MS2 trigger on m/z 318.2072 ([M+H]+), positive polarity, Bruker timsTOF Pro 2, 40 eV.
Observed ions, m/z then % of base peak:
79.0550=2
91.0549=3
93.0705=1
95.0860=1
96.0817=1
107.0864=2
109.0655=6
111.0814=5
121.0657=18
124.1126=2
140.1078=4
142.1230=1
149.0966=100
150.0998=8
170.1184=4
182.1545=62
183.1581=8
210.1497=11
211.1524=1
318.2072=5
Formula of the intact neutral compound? C19H27NO3. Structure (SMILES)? COc1ccc(C(C)(C)C(=O)N2CCC3(CCCOC3)C2)cc1.
